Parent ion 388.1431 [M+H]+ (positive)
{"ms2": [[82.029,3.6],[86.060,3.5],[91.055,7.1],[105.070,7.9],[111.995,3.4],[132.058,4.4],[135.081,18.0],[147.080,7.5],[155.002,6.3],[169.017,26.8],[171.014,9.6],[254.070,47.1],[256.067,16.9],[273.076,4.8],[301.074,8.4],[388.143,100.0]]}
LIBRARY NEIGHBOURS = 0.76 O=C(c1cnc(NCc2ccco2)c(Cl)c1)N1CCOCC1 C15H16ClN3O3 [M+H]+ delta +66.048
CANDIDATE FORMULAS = C16H23F2N5S2 (-1.2 ppm), C20H22ClN3O3 (+2.2 ppm), C15H23Cl2N7O (+4.4 ppm), C14H23F2NO9 (+4.5 ppm), C10H17F4N9O3 (-8.3 ppm); 109 CHNOPSFCl formulas within 10 ppm
FORMULA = C20H22ClN3O3
FRAGMENTS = 254.070 C11H13ClN3O2+; 169.017 C7H6ClN2O+; 135.081 C9H11O+
SMILES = c1nc(N2CCc3c(cccc3OC)C2)c(Cl)cc1C(=O)N1CCOCC1
INSTRUMENT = Bruker timsTOF Pro 2
COLLISION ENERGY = 20/40/60 eV combined
CCS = 196.0
